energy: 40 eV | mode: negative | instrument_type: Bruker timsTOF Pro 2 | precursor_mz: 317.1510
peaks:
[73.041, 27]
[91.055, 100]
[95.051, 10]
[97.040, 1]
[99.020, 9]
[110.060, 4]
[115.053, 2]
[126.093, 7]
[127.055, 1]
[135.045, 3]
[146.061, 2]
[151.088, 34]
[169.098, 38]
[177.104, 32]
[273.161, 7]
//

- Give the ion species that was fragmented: [M-H]-
- Empirical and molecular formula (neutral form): C17H22N2O4
- Precursor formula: C17H21N2O4-
- Fragmentation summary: 177.104 C10H13N2O-; 169.098 C8H13N2O2-; 151.088 C8H11N2O-; 126.093 C7H12NO-; 99.020 C3H3N2O2-; 95.051 C6H7O-; 91.055 C7H7-; 73.041 C2H5N2O-
- Degree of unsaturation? 8
- Identify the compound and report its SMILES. O=C(CN1CCCCCC1=O)NCCc1cccc(C(=O)O)c1
